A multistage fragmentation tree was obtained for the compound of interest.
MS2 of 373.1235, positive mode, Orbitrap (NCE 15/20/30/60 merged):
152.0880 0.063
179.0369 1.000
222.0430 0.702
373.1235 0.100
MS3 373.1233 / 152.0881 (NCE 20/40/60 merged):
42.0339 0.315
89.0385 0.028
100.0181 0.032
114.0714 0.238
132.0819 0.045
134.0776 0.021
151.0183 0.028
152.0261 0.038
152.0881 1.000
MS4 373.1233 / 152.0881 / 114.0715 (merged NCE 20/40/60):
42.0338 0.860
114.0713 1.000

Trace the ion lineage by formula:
C16H20ClF2N4O2+, minus C10H8ClN3O gives C6H12F2NO+, minus FH3O gives C6H9FN+
Adduct	[M+H]+
Formula	C16H19ClF2N4O2
Smiles	C1(CO)CN(C(=O)NCc2nc3cccc(Cl)c3n2C)CCC1(F)F
Name	N-[(7-chloro-1-methyl-1H-1,3-benzodiazol-2-yl)methyl]-4,4-difluoro-3-(hydroxymethyl)piperidine-1-carboxamide
